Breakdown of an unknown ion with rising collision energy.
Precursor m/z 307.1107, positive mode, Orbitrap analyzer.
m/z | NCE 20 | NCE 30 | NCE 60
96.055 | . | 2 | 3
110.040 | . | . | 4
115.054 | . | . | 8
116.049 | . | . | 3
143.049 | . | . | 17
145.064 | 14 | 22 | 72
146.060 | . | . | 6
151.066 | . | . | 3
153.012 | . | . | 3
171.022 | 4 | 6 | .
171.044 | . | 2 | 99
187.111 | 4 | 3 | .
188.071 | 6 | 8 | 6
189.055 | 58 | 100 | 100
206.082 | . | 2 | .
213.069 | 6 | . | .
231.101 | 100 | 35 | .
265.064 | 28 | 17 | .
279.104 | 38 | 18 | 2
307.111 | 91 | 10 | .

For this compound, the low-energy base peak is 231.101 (C14H15O3+) and the high-energy base peak is 189.055 (C11H9O3+).
adduct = [M+H]+
fragments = 265.064 C12H13N2O3S+; 231.101 C14H15O3+; 189.055 C11H9O3+; 171.044 C11H7O2+; 145.064 C10H9O+; 143.049 C10H7O+
formula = C15H18N2O3S
smiles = CC(C)OC(=O)C1C2NC(=S)NC1(C)Oc1ccccc12
